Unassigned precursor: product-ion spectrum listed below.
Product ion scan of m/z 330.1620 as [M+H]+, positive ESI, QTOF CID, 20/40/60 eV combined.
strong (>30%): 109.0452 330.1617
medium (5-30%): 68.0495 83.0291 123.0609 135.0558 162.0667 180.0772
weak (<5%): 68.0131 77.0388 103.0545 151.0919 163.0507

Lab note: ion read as [M+H]+, so M = 330.1620 - 1.0073 = 329.1547 Da.
Of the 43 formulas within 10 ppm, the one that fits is C18H20FN3O2 (+2.3 ppm, RDBE 10).
Candidate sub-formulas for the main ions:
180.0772 C8H10N3O2+, loss of C10H11F
163.0507 C8H7N2O2+, loss of C10H14FN
162.0667 C8H8N3O+, loss of C10H13FO
135.0558 C7H7N2O+, loss of C11H14FNO
123.0609 C8H8F+, loss of C10H13N3O2
109.0452 C7H6F+, loss of C11H15N3O2; fluorobenzyl
68.0495 C4H6N+, loss of C14H15FN2O2
In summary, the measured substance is CC(C)(CNC(=O)c1cc(=O)[nH]c(C2CC2)n1)c1ccccc1F, of composition C18H20FN3O2.
